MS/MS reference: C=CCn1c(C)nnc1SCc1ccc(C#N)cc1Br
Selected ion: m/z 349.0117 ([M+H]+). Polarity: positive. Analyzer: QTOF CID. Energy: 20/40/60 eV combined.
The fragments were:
```text
81.045 , 0.04
88.031 , 0.06
97.064 , 0.03
99.002 , 0.14
110.072 , 0.05
113.017 , 0.03
114.034 , 0.18
115.042 , 0.74
116.028 , 0.06
122.072 , 0.23
128.029 , 0.04
140.028 , 1.00
154.044 , 0.12
155.052 , 0.29
166.950 , 0.03
193.961 , 0.92
349.012 , 0.70
```
CCS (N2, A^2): 174.0
